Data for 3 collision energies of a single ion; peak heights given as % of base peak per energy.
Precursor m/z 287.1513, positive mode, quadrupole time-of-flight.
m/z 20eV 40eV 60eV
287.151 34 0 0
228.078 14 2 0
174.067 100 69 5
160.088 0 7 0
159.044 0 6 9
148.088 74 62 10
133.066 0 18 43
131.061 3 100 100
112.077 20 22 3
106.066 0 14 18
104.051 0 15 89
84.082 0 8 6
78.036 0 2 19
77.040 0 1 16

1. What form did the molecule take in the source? [M+H]+
2. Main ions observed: 228.078 C12H10N3O2+; 174.067 C9H8N3O+; 148.088 C8H10N3+; 112.077 C6H10NO+; 106.066 C7H8N+; 104.051 C7H6N+; 78.036 C5H4N+; 77.040 C6H5+
3. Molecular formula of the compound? C15H18N4O2
4. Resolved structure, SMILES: CCc1cccnc1-c1noc(C2(C(=O)NC)CCC2)n1
